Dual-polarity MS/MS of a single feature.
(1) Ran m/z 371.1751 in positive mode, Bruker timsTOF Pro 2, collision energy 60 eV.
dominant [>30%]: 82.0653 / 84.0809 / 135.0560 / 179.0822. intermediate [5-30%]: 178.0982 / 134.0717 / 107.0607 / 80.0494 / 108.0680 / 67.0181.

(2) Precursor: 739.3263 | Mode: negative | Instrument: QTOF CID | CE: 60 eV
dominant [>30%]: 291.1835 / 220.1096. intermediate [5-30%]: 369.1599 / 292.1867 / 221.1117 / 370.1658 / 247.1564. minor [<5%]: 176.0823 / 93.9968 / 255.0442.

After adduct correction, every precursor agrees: 370.1678 from 371.1751 as [M+H]+, 370.1668 from 739.3263 as [2M-H]-.
FORMULA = C16H26N4O4S
FRAGMENTS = from the [2M-H]- precursor, 369.1599 C16H25N4O4S-; 291.1835 C15H23N4O2-; 247.1564 C13H19N4O-; 220.1096 C11H14N3O2-; 176.0823 C9H10N3O-
SMILES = CC1Cc2c(C(=O)N3CCN(S(C)(=O)=O)CC3(C)C)n[nH]c2C(C)O1
